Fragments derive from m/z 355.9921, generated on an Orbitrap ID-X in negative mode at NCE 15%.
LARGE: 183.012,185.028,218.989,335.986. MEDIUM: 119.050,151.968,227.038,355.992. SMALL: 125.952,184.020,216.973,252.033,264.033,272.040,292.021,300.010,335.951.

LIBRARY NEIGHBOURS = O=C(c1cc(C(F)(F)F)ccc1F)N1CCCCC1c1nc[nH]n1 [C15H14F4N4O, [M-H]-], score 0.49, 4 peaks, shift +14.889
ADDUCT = [M-H]-
NEUTRAL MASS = 357.0005
FORMULA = C12H14Cl2FNO4S
FRAGMENTS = 335.986 C12H12Cl2NO4S-; 272.040 C11H11FNO4S-; 264.033 C12H10NO4S-; 227.038 C10H11O4S-; 185.028 C8H9O3S-; 183.012 C8H7O3S-; 151.968 C4H4Cl2NO-
NEUTRAL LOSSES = FH (hydrogen fluoride) to 335.986
RDBE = 5
NAME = Florfenicol
SMILES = CS(=O)(=O)c1ccc(C(O)C(CF)NC(=O)C(Cl)Cl)cc1
